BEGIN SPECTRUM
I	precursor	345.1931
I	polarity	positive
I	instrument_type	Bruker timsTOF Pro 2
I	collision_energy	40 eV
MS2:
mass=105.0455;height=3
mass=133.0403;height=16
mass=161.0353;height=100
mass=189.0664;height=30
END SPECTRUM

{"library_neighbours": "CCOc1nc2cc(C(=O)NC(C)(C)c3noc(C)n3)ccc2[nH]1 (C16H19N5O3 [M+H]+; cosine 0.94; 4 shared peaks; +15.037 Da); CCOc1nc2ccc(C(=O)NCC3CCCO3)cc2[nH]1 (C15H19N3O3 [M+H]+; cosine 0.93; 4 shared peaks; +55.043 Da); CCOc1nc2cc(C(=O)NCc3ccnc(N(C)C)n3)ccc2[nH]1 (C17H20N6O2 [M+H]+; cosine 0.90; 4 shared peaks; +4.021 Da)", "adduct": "[M+H]+", "formula": "C18H24N4O3", "smiles": "CCOc1nc2cc(C(=O)NC3C(=O)NCC3(CC)CC)ccc2[nH]1"}
